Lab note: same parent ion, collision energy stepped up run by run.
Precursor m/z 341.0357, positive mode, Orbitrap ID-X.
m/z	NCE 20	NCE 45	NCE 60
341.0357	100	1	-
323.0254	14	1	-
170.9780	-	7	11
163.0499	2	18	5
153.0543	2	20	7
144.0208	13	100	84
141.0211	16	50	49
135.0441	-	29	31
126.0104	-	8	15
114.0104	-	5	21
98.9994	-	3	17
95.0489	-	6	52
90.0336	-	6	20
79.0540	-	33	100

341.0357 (C14H14ClN2O4S+) dominates at low energy and 79.0540 (C6H7+) at high energy.
Adduct: [M+H]+
Fragments: 323.0254 C14H12ClN2O3S+; 170.9780 C6H4ClN2S+; 141.0211 C6H6ClN2+; 135.0441 C8H7O2+; 126.0104 C6H5ClN+; 114.0104 C5H5ClN+; 95.0489 C6H7O+; 90.0336 C6H4N+
Formula: C14H13ClN2O4S
Smiles: Cc1cc(S(=O)(=O)NCc2cc(Cl)ccn2)ccc1C(=O)O
